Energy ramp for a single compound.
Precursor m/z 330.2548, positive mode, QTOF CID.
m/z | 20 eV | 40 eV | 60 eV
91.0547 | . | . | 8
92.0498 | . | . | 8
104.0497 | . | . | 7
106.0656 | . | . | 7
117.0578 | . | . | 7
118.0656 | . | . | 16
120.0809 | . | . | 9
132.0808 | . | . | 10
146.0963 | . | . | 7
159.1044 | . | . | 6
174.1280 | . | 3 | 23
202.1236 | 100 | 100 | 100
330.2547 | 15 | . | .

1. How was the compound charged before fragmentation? [M+H]+
2. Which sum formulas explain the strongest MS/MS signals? 202.1236 C13H16NO+, 174.1280 C12H16N+, 132.0808 C9H10N+, 118.0656 C8H8N+
3. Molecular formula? C20H31N3O
4. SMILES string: CCCN(C(=O)c1ccc(N2CCCCCC2)cc1)C1CCNC1
